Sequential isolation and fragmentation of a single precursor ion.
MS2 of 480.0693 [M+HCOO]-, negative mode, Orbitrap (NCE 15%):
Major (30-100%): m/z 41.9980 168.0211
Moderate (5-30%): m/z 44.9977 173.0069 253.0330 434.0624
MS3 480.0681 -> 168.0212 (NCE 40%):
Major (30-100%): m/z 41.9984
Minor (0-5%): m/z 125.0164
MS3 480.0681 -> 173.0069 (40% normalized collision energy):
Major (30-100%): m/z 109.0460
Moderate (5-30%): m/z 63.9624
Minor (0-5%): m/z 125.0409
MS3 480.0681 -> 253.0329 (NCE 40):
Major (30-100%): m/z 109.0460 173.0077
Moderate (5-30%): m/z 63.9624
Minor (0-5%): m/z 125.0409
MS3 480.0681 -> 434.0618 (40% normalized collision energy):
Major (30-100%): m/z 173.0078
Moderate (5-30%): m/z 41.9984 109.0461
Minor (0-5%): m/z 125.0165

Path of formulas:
C22H20ClFNO6S- -(C14H13FO5S)-> C8H7ClNO-
C22H20ClFNO6S- -(CH2O2)-> C21H18ClFNO4S-
Deduce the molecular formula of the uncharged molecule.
C21H19ClFNO4S
Candidate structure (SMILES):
Cc1cc(S(=O)(=O)C(CNC(=O)Cc2ccc(Cl)cc2)c2ccco2)ccc1F
